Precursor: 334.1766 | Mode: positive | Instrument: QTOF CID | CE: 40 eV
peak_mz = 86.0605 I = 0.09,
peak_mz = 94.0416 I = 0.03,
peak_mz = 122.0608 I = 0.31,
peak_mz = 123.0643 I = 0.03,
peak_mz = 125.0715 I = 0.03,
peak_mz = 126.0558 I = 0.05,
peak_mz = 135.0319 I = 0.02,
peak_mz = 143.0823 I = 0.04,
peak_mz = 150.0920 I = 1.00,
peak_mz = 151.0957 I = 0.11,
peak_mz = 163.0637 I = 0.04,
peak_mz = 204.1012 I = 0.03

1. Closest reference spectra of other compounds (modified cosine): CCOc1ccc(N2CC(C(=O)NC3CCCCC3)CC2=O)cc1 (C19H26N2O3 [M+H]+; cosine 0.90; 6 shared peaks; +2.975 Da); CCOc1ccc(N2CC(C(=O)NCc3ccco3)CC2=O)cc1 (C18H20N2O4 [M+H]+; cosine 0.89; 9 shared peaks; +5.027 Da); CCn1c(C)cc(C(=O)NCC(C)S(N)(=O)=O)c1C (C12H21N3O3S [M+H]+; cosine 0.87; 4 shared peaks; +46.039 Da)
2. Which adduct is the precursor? [M+H]+
3. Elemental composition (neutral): C17H23N3O4
4. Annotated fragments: 150.0920 C9H12NO+, 143.0823 C6H11N2O2+, 126.0558 C6H8NO2+, 122.0608 C7H8NO+, 86.0605 C4H8NO+
5. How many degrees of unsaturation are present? 8
6. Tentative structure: CCOc1ccc(N2CC(C(=O)NCCNC(C)=O)CC2=O)cc1
7. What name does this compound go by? N-(2-{[1-(4-ethoxyphenyl)-5-oxopyrrolidin-3-yl]formamido}ethyl)acetamide
